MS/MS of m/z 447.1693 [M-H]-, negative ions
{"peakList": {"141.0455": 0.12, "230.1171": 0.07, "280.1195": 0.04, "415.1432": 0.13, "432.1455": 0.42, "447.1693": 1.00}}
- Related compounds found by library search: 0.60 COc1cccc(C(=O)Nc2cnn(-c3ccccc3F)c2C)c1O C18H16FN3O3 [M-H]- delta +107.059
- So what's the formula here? C24H25ClN6O
- Precursor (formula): C24H24ClN6O-
- What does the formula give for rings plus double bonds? 15
- Class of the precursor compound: Organoheterocyclic compounds > Piperidines > Phenylpiperidines
- Which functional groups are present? methoxy, primary amine, aniline nitrogen, benzene ring, indole, piperidine, pyrimidine
- Annotation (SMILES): c1cccc2[nH]cc(-c3nc(Nc4ccc(N5CCC(N)CC5)cc4OC)ncc3Cl)c12
- Instrument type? Orbitrap ID-X
- Energy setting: stepped or merged NCE 20/45/60
